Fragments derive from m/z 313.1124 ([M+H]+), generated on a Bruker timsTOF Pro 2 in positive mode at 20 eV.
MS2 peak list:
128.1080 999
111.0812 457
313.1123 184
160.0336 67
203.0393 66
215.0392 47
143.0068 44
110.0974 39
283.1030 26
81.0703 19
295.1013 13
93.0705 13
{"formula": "C15H18ClFN2O2", "smiles": "O=C(NCc1c(F)cccc1Cl)NC1CC12CCOCC2", "name": "1-[(2-chloro-6-fluorophenyl)methyl]-3-{6-oxaspiro[2.5]octan-1-yl}urea"}
